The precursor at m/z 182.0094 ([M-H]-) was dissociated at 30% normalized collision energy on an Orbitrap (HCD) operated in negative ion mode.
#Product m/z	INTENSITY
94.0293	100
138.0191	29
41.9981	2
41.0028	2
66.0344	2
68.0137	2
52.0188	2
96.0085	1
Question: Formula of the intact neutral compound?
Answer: C7H5NO5
Question: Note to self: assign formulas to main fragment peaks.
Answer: 138.0191 C6H4NO3-, 94.0293 C5H4NO-
Question: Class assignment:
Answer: Pyridines and derivatives / Pyridinecarboxylic acids and derivatives
Question: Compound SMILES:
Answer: O=C(O)c1cc(=O)cc(C(=O)O)[nH]1
Question: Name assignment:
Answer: Chelidamic acid
